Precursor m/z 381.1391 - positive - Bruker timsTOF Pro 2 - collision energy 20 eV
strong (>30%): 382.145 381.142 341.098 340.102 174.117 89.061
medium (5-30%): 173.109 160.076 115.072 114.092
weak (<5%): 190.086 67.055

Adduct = [M+H]+
Neutral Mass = 380.1307
Precursor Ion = C20H21N4O2S+
Formula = C20H20N4O2S
Rdbe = 13
Groups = aniline nitrogen; sulfonamide; benzene ring; pyrazole
Smiles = C1CC1N1CCN(S(=O)(=O)c2cnn(-c3ccccc3)c2)c2ccccc21
